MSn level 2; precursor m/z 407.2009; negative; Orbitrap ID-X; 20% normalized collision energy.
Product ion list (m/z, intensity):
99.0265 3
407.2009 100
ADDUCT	[M-H]-
FORMULA	C21H32N2O4S
RDBE	7
SMILES	c1cc(S(=O)(=O)N2CCOCC2)ccc1NC(=O)C1CCC(CCCC)CC1
